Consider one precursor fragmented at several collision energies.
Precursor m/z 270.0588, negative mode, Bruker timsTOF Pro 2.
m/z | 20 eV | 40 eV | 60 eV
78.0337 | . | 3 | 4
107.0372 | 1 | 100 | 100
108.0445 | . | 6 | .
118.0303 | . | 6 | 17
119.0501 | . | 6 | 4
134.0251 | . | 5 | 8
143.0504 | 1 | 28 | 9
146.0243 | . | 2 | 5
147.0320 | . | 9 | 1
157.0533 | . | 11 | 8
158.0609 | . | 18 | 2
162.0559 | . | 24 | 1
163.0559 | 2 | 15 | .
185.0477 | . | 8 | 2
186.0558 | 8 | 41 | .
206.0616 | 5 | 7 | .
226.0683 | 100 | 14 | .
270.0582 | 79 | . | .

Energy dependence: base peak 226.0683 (C11H10F2NO2-) at low CE -> 107.0372 (C6H5NO-) at high CE.
Q: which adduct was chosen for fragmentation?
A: [M-H]-
Q: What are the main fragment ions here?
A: 226.0683 C11H10F2NO2-; 186.0558 C11H8NO2-; 162.0559 C9H8NO2-; 158.0609 C10H8NO-; 157.0533 C10H7NO-; 118.0303 C7H4NO-; 107.0372 C6H5NO-
Q: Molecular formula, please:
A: C12H11F2NO4
Q: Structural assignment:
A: C1(F)(F)CC(C(=O)Nc2ccc(O)c(C(=O)O)c2)C1
Q: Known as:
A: 5-(3,3-difluorocyclobutaneamido)-2-hydroxybenzoic acid
